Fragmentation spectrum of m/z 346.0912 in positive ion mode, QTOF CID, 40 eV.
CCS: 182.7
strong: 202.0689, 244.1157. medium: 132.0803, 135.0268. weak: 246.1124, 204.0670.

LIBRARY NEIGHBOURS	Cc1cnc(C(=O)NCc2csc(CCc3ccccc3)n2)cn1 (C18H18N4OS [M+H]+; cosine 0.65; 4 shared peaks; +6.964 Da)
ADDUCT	[M+Na]+
FORMULA	C16H21NO2S2
PRECURSOR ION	C16H21NNaO2S2+
RDBE	7
SMILES	C(C)(C)(c1nc(-c2ccc(C(C)C)cc2)cs1)S(C)(=O)=O
